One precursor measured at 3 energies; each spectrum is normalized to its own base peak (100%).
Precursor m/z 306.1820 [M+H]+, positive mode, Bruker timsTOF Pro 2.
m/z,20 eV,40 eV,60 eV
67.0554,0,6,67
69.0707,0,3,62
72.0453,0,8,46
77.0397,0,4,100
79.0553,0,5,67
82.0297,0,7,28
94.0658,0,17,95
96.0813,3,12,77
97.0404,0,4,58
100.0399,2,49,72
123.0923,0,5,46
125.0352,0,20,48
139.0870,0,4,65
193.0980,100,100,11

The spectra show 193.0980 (C10H13N2O2+) as the strongest signal at low energy, with 77.0397 (C6H5+) taking its place at high energy.
- Which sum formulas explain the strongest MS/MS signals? 193.0980 C10H13N2O2+, 139.0870 C7H11N2O+, 125.0352 C5H5N2O2+, 123.0923 C7H11N2+, 100.0399 C4H6NO2+, 97.0404 C4H5N2O+, 96.0813 C6H10N+, 94.0658 C6H8N+
- Neutral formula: C16H23N3O3
- SMILES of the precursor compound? O=C(CCc1nnc(C2CCCC2)o1)N1CC(O)C2(CC2)C1
